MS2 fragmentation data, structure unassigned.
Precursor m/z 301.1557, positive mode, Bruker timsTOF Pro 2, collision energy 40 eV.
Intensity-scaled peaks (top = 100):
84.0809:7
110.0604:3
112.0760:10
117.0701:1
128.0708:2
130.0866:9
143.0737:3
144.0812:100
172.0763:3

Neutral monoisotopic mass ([M+H]+): 301.1557 - 1.0073 = 300.1484 Da
32 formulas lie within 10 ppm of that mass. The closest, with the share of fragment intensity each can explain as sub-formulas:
C8H22FN6O3P +3.1 ppm, 98%
C17H20N2O3 +3.4 ppm, 100%
C11H21N6O2P +6.9 ppm, 98%
C10H17FN8O2 +8.6 ppm, 100%
Tied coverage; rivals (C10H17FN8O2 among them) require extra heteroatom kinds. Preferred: C17H20N2O3, +3.4 ppm, RDBE 9.
Working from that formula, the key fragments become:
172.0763 C11H10NO+, loss of C6H11NO2
144.0812 C10H10N+, loss of C7H11NO3
130.0866 C6H12NO2+, loss of C11H9NO
112.0760 C6H10NO+, loss of C11H11NO2
84.0809 C5H10N+, loss of C12H11NO3; tetrahydropyridinium (piperidine type)
Structural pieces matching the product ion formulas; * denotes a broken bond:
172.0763 *C(=O)Cc1c[nH]c2cccc(C)c12
144.0812 *Cc1c[nH]c2cccc(C)c12
130.0866 *N1CCC(C(=O)O)CC1
84.0809 *C1CCN(*)CC1
Formula C17H20N2O3 - structure Cc1cccc2[nH]cc(CC(=O)N3CCC(C(=O)O)CC3)c12.
